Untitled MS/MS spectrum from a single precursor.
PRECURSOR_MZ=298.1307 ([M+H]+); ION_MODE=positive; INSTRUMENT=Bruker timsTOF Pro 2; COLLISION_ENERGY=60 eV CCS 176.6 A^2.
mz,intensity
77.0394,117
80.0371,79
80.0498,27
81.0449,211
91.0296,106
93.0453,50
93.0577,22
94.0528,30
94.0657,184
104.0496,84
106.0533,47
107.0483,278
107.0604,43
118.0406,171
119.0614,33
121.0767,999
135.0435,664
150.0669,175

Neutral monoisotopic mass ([M+H]+): 298.1307 - 1.0073 = 297.1234 Da
With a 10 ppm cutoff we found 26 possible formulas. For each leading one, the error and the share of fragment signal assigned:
C15H15N5O2 +2.9 ppm, 100%
C10H16ClN9 +5.7 ppm, 100%
C10H13F2N9 -9.3 ppm, 100%
Both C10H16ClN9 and C15H15N5O2 rationalize the MS/MS pattern to the same extent, and the correct formula is C15H15N5O2 (+2.9 ppm, RDBE 11).
My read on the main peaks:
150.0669 C7H8N3O+, loss of C8H8N2O
121.0767 C7H9N2+, loss of C8H7N3O2
118.0406 C6H4N3+, loss of C9H12N2O2
104.0496 C7H6N+, loss of C8H10N4O2
94.0657 C6H8N+, loss of C9H8N4O2
91.0296 C5H3N2+, loss of C10H13N3O2
81.0449 C4H5N2+, loss of C11H11N3O2
Fragment-to-structure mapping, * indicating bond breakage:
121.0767 *C1CCn2cncc2C1
Correct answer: n1oc(C2CCn3cncc3C2)nc1-c1ccc(OC)nc1 with formula C15H15N5O2
